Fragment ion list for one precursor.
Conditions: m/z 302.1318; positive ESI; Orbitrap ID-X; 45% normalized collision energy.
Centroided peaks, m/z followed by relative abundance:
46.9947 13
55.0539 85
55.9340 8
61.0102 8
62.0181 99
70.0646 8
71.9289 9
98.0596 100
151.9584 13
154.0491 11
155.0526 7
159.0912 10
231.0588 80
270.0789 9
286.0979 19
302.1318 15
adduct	[M+H]+
neutral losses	C4H9N (pyrrolidine) to 231.0588
diagnostic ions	70.0646 = pyrrolinium (proline/pyrrolidine immonium)
formula	C16H19N3OS
smiles	c1ccc(-c2nc(N(C)C)sc2C(=O)N2CCCC2)cc1
